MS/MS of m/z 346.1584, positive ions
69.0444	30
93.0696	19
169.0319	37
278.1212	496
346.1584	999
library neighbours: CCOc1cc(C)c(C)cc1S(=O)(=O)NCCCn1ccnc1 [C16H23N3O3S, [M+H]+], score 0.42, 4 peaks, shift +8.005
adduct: [M+H]+
formula: C18H23N3O2S
precursor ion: C18H24N3O2S+
fragments: 278.1212 C15H20NO2S+, 169.0319 C8H9O2S+, 69.0444 C3H5N2+
smiles: Cc1ccc(S(=O)(=O)N2C3CCC2CC(n2ccnc2)C3)c(C)c1
instrument: Orbitrap ID-X
collision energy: NCE 20%
